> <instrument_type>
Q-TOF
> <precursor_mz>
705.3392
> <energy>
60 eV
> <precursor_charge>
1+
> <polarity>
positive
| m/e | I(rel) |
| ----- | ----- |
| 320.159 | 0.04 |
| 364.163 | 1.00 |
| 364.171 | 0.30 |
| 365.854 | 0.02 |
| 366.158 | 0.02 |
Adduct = [2M+Na]+
Formula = C19H23N3O3
Precursor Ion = C38H46N6NaO6+
